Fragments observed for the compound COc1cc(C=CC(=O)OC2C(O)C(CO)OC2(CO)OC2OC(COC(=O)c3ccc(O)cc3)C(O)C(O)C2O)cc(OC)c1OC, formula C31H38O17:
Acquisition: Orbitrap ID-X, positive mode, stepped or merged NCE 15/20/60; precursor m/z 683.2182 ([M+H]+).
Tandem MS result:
(221.081 100)
(383.134 61)
(283.081 20)
(190.062 18)
(121.028 18)
(193.086 13)
(206.057 6)
(162.067 5)
(191.034 5)
(147.044 5)
(163.039 5)
(178.062 4)
(139.039 3)
(95.049 2)
